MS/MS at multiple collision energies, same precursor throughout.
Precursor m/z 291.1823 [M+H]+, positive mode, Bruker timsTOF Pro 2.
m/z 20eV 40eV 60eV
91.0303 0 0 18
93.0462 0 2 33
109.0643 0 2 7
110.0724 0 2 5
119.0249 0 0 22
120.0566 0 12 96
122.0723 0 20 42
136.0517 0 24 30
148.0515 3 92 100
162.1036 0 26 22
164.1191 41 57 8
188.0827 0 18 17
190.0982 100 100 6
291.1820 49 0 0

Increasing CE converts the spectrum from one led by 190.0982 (C10H12N3O+) to one led by 148.0515 (C7H6N3O+).
formula	C15H22N4O2
smiles	O=C(NCC1CCCO1)Nc1cccnc1N1CCCC1
